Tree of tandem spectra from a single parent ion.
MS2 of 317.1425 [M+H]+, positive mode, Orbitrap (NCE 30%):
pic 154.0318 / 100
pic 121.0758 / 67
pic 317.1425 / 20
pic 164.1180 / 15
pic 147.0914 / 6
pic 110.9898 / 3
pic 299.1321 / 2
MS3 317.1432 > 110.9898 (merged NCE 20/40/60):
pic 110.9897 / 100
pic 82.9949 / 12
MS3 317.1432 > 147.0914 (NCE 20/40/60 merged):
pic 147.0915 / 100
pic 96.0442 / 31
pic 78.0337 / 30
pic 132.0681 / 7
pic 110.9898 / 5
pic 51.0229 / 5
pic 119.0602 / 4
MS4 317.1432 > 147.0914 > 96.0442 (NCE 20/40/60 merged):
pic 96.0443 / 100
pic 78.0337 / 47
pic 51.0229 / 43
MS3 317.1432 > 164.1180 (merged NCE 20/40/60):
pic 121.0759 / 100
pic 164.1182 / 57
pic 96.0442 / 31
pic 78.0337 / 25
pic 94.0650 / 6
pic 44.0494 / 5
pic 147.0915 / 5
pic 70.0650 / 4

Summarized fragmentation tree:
C16H21N4OS+ -(C11H18N4)-> C5H3OS+
C16H21N4OS+ -(C7H10N2OS)-> C9H11N2+
C16H21N4OS+ -(C7H7NOS)-> C9H14N3+
- What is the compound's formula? C16H20N4OS
- Structure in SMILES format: C1CN(c2ccccn2)CCN1CCNC(=O)c1cccs1
